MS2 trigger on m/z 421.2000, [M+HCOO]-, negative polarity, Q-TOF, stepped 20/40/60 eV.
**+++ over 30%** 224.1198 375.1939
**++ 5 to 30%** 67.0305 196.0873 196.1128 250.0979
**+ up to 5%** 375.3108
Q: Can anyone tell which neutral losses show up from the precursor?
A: CH2O2 (formic acid from the adduct) to 375.1939
Q: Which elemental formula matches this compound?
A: C21H24N6O
Q: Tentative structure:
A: Cc1nc2c3ccccc3nn2c(C)c1CCC(=O)NC(C)Cn1cccn1
